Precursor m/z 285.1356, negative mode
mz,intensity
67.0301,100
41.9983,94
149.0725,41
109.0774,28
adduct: [M-H]-
candidate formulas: C15H18N4O2 (-0.3 ppm), C12H22ClF3N2 (+1.8 ppm), C8H18N10S (-2.7 ppm), C9H24Cl2N6 (-3.8 ppm); 12 CHNOPSFCl formulas within 5 ppm
formula: C15H18N4O2
precursor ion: C15H17N4O2-
fragments: 149.0725 C8H9N2O-; 67.0301 C3H3N2-; 41.9983 CNO-
smiles: Cc1ccc(C(N)=O)cc1NC(=O)c1cnn(C(C)C)c1
instrument: Orbitrap ID-X
collision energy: NCE 60
